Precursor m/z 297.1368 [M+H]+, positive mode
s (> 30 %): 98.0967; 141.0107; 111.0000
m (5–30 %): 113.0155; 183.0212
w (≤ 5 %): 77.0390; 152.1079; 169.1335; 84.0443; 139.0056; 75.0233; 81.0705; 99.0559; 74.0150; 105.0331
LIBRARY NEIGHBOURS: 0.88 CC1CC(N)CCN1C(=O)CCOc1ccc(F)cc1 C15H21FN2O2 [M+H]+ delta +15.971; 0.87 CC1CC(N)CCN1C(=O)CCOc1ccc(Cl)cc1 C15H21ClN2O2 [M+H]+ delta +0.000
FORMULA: C15H21ClN2O2
GROUPS: amide; primary amine; benzene ring; piperidine; aryl chloride
SMILES: CC1CC(N)CCN1C(=O)CCOc1cccc(Cl)c1
INSTRUMENT: Bruker timsTOF Pro 2
COLLISION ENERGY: 40 eV
CCS: 173.2
